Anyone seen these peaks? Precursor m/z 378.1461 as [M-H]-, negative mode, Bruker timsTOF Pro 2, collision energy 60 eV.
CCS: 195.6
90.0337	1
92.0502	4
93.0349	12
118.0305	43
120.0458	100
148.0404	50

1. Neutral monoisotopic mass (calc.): 379.1532
2. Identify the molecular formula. C21H21N3O4
3. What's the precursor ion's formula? C21H20N3O4-
4. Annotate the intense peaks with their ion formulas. 148.0404 C8H6NO2-, 120.0458 C7H6NO-, 118.0305 C7H4NO-, 93.0349 C6H5O-, 92.0502 C6H6N-
5. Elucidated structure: O=C(CCN1C(=O)COc2ccccc21)Nc1cccc(N2CCCC2=O)c1
6. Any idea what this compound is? 3-(3-oxo-3,4-dihydro-2H-1,4-benzoxazin-4-yl)-N-[3-(2-oxopyrrolidin-1-yl)phenyl]propanamide
